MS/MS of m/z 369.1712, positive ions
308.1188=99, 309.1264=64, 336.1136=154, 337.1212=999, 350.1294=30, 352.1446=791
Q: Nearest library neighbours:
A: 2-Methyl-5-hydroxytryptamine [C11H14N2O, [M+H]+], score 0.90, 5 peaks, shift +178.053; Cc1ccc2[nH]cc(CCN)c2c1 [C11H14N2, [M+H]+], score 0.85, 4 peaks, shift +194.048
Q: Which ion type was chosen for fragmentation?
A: [M+H]+
Q: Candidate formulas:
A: C23H20N4O (+0.6 ppm), C20H29FOS2 (-1.3 ppm), C13H21FN10S (-4.4 ppm), C22H25ClN2O (-4.4 ppm); 39 CHNOPSFCl formulas within 5 ppm
Q: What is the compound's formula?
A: C23H20N4O
Q: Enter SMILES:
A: c12ccc(-c3ccncc3)cc1ncc(C(N)=O)c2Nc1ccc(C)c(C)c1
Q: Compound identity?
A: cFMS Receptor Inhibitor II
Q: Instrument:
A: Orbitrap ID-X
Q: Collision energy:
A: NCE 60%
